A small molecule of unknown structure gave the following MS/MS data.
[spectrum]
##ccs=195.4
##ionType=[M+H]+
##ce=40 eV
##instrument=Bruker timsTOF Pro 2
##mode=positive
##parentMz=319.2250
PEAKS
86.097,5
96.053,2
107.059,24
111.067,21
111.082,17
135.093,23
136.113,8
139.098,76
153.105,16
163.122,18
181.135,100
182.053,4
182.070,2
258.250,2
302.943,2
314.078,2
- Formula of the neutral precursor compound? C16H26N6O
- SMILES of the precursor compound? CCn1cc(C2OCCCC2CNCc2cnnn2CC)cn1
